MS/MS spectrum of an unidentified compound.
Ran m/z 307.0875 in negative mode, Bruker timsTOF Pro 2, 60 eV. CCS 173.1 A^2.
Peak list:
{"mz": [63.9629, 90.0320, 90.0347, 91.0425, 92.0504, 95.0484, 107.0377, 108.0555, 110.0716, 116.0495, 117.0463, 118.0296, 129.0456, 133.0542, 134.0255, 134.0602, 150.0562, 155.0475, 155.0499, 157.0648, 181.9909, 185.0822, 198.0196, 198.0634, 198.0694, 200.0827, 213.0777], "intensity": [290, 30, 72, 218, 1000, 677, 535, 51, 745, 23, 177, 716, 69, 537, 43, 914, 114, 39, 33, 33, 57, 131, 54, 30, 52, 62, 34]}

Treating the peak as [M-H]- leaves a neutral of 307.0875 + 1.0073 = 308.0948 Da.
Within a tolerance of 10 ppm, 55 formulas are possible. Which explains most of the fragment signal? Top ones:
C13H16N4O3S +1.5 ppm, 100%
C13H14ClFN6 -1.5 ppm, 94%
C10H17FN4O4S -2.2 ppm, 99%
C8H11F3N8O2 -3.0 ppm, 95%
C9H15F2N6O2P -4.7 ppm, 95%
Highest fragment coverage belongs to C13H16N4O3S, which deviates by +1.5 ppm and has RDBE 8.
Observed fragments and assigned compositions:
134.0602 C8H8NO-, loss of C5H7N3O2S
118.0296 C7H4NO-, loss of C6H11N3O2S
110.0716 C5H8N3-, loss of C8H7NO3S
92.0504 C6H6N-, loss of C7H9N3O3S
63.9629 O2S-, loss of C13H15N4O
Structural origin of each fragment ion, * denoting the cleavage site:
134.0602 *c1ccc(NC(C)=O)cc1
118.0296 *C(=O)Nc1ccc(*)cc1
110.0716 *Nc1cc(C)nn1C
92.0504 *Nc1ccc(*)cc1
Formula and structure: C13H16N4O3S; CC(=O)Nc1ccc(S(=O)(=O)Nc2cc(C)nn2C)cc1
